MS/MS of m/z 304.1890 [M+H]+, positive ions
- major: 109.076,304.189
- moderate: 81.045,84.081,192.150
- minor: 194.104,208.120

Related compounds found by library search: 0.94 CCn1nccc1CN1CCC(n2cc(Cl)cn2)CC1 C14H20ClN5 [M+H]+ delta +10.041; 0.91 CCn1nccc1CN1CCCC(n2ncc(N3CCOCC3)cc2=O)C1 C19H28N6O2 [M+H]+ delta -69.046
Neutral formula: C14H21N7O
What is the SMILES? n1(C2CCCN(Cc3ccnn3CC)C2)cnc(C(N)=O)n1
Which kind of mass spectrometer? Bruker timsTOF Pro 2
CE: 20 eV
CCS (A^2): 171.1
